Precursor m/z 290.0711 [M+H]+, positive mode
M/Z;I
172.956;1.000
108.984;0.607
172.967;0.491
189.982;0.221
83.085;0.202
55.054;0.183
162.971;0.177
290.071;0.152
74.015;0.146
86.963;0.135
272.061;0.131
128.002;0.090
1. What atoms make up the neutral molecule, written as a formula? C13H17Cl2NO2
2. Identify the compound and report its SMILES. CC(C)CC(CO)NC(=O)c1cc(Cl)cc(Cl)c1
3. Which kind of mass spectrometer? Orbitrap ID-X, MSn scans merged into one pseudo-MS2
4. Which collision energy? NCE 20/30/40/60 merged
